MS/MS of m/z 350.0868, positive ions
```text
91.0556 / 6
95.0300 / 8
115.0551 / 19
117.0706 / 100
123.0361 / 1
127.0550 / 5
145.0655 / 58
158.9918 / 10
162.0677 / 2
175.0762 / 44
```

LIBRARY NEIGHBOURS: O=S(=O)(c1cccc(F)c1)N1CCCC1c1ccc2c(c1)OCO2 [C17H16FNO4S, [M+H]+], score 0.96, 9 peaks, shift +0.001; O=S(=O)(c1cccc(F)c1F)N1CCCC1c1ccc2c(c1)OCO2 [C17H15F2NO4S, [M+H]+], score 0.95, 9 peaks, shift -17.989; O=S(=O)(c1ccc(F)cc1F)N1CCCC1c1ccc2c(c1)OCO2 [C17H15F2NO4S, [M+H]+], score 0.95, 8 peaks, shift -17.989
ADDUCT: [M+H]+
FORMULA: C17H16FNO4S
FRAGMENTS: 158.9918 C6H4FO2S+, 95.0300 C6H4F+
SMILES: O=S(=O)(c1ccc(F)cc1)N1CCCC1c1ccc2c(c1)OCO2
INSTRUMENT: Bruker timsTOF Pro 2
COLLISION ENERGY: 40 eV
CCS: 169.0
